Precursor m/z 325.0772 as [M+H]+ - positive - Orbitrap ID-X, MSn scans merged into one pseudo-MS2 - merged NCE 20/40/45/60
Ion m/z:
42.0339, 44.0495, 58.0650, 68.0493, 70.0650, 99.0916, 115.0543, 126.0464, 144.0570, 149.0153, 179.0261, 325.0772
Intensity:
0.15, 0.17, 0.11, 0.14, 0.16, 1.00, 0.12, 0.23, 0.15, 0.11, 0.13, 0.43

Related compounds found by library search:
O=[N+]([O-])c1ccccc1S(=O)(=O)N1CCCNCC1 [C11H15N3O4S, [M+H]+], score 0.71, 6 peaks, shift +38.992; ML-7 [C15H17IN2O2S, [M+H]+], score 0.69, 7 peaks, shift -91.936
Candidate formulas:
C15H17ClN2O2S (0.0 ppm), C7H19Cl2FN6OS (-0.9 ppm), C9H18F2O8S (+2.7 ppm), C11H15F6O2P (-4.5 ppm), C9H17F4N2O2PS (+4.6 ppm); 48 CHNOPSFCl formulas within 5 ppm
What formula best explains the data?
C15H17ClN2O2S
Which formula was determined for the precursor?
C15H18ClN2O2S+
Annotate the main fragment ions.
126.0464 C10H6+; 99.0916 C5H11N2+; 44.0495 C2H6N+
Chemotaxonomic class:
Naphthalenes / Naphthalene sulfonic acids and derivatives
What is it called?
ML-9 free base
Molecular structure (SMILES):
O=S(=O)(c1cccc2c(Cl)cccc12)N1CCCNCC1
